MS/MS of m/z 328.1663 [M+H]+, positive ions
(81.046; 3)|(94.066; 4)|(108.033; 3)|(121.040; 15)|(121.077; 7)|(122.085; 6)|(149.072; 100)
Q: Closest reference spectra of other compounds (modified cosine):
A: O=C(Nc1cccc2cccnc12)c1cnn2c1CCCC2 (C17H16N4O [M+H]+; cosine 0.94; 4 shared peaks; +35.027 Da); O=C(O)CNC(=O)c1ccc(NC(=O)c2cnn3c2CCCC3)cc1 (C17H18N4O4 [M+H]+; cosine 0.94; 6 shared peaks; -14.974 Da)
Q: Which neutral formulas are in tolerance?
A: C15H22FN3O4 (-1.3 ppm), C18H21N3O3 (+2.2 ppm), C13H27FNO5P (-6.3 ppm); 36 CHNOPSFCl formulas within 10 ppm
Q: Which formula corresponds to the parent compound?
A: C18H21N3O3
Q: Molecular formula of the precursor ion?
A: C18H22N3O3+
Q: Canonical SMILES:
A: CC(CNC(=O)c1cnn2c1CCCC2)(C(=O)O)c1ccccc1
Q: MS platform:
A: Bruker timsTOF Pro 2
Q: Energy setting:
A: 60 eV
Q: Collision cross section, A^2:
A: 177.8
